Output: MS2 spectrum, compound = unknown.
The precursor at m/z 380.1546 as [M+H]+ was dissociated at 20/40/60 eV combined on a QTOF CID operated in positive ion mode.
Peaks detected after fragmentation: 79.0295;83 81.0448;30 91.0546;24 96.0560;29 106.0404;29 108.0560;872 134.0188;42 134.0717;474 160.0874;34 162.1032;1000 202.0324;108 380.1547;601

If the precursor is [M+H]+, then M = 380.1546 - 1.0073 = 379.1473 Da.
My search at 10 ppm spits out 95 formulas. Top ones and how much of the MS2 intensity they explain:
C15H24F2N3O4P +0.2 ppm, 100%
C14H20F3N5O4 +1.5 ppm, 100%
C20H21N5OS +1.7 ppm, 100%
Equal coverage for C20H21N5OS and C14H20F3N5O4 in the MS/MS; the formula we report is C20H21N5OS (+1.7 ppm, RDBE 13).
Major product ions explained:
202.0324 C11H8NOS+, loss of C9H14N4
162.1032 C9H12N3+, loss of C11H10N2OS
160.0874 C9H10N3+, loss of C11H12N2OS
134.0717 C7H8N3+, loss of C13H14N2OS
108.0560 C5H6N3+, loss of C15H16N2OS
81.0448 C4H5N2+, loss of C16H17N3OS
79.0295 C4H3N2+, loss of C16H19N3OS
Cleavage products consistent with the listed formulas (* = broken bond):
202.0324 *C(=O)c1csc(Cc2ccccc2)n1
162.1032 *C1CCN(c2ncccn2)CC1
160.0874 *C1CCN(c2ncccn2)CC1
81.0448 *c1ncccn1
We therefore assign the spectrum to O=C(NC1CCN(c2ncccn2)CC1)c1csc(Cc2ccccc2)n1, a compound of formula C20H21N5OS.
